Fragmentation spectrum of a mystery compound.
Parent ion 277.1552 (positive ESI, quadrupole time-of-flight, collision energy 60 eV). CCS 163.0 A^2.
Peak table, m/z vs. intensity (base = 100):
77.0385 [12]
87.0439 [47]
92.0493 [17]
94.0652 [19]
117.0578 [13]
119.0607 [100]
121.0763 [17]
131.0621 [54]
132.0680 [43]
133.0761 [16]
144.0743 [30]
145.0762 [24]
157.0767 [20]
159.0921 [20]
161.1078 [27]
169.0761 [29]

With [M+H]+ as the ion type, we get M = 277.1552 - 1.0073 = 276.1479.
13 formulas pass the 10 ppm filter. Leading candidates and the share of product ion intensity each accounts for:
C15H20N2O3 +1.9 ppm, 77%
C9H21N6O2P +5.7 ppm, 56%
C13H17FN6 -7.1 ppm, 73%
C8H17FN8O2 +7.5 ppm, 70%
Fragment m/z 87.0439 (C4H7O2+) is derivable from C15H20N2O3 only; C13H17FN6 lacks the atoms for it.
The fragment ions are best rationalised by C15H20N2O3 (delta +1.9 ppm, RDBE 7).
Identify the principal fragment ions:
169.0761 C11H9N2+, loss of C4H12O3
132.0680 C8H8N2+, loss of C7H13O3
131.0621 C8H7N2+, loss of C7H14O3
119.0607 C7H7N2+, loss of C8H14O3
87.0439 C4H7O2+, loss of C11H14N2O
Structural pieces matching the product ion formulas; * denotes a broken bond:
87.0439 *C1COCCO1
Compound: N-[2-(pyrrolidin-1-yl)phenyl]-1,4-dioxane-2-carboxamide. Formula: C15H20N2O3. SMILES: O=C(Nc1ccccc1N1CCCC1)C1COCCO1.
